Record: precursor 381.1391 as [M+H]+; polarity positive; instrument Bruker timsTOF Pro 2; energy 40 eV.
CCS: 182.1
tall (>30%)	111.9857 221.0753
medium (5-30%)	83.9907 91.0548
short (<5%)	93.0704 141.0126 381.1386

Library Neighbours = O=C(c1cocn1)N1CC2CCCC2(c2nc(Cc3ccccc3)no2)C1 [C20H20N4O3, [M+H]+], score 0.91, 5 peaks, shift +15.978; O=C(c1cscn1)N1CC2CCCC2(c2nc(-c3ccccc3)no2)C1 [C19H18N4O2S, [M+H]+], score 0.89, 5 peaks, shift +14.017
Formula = C20H20N4O2S
Precursor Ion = C20H21N4O2S+
Groups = amide, benzene ring, pyrrolidine
Name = 5-[(3aS,6aS)-2-(1,2-thiazole-3-carbonyl)-octahydrocyclopenta[c]pyrrol-3a-yl]-3-benzyl-1,2,4-oxadiazole
Smiles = O=C(c1ccsn1)N1CC2CCCC2(c2nc(Cc3ccccc3)no2)C1
